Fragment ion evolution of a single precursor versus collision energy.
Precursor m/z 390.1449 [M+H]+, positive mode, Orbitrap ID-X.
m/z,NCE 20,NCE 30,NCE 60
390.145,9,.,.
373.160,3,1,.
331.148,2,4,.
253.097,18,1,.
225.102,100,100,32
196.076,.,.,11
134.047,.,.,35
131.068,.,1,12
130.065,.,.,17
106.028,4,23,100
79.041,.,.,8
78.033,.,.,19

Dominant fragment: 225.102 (C14H13N2O+) at low energy, 106.028 (C6H4NO+) at high energy.
fragments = 253.097 C15H13N2O2+; 225.102 C14H13N2O+; 134.047 C7H6N2O+; 130.065 C9H8N+; 106.028 C6H4NO+; 78.033 C5H4N+
formula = C22H19N3O4
smiles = O=C(NC(Cc1ccccc1)C(=O)Nc1ccc2c(c1)OCO2)c1cccnc1
